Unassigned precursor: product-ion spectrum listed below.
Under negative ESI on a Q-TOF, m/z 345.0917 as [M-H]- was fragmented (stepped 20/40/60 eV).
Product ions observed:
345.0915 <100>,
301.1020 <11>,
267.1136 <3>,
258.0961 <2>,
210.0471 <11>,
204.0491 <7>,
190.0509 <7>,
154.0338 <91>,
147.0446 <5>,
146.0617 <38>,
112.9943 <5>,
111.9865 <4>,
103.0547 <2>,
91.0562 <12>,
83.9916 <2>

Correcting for [M-H]-, the parent compound comes out at 345.0917 + 1.0073 = 346.0990 Da.
Accurate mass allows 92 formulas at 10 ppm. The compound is C17H18N2O4S (+0.7 ppm, 10 rings plus double bonds).
What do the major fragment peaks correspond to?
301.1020 C16H17N2O2S-, loss of carbon dioxide (CO2)
210.0471 C9H10N2O2S-, loss of C8H7O2
190.0509 C10H8NO3-, loss of C7H9NOS
154.0338 C7H8NOS-, loss of C10H9NO3
146.0617 C9H8NO-, loss of C8H9NO3S
112.9943 C4H3NOS-, loss of C13H14NO3
91.0562 C7H7-, loss of C10H10N2O4S
Confirmed: C1CCC(c2ncc(C(=O)NC(Cc3ccccc3)C(=O)O)s2)O1 (C17H18N2O4S).
